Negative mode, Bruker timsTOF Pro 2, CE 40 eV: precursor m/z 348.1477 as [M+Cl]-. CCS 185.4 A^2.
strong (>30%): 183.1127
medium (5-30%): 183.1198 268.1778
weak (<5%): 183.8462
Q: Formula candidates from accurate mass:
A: C18H23N3O2 (-2.3 ppm), C11H28N3O5P (+5.2 ppm), C14H19N9 (+6.2 ppm); 24 CHNOPSFCl formulas within 10 ppm
Q: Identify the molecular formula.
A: C18H23N3O2
Q: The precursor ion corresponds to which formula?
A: C18H23ClN3O2-
Q: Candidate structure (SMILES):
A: O=C(O)C1(CN2CCN(Cc3cc4ccccc4[nH]3)CC2)CC1
